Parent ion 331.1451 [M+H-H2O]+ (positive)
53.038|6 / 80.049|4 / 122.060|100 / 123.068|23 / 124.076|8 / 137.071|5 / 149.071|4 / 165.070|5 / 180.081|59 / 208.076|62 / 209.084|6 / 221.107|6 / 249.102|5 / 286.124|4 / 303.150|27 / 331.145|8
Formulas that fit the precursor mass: C18H21FN2O4 (-0.4 ppm), C21H20N2O3 (+2.9 ppm), C11H18F2N8O3 (+4.0 ppm), C19H17FN6 (-4.3 ppm); 34 CHNOPSFCl formulas within 5 ppm. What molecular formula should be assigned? C21H20N2O3. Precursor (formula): C21H19N2O2+. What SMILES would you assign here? CC(=NNC(=O)C(O)(c1ccccc1)c1ccccc1)c1ccc(C)o1. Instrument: Orbitrap ID-X. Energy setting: NCE 30%.
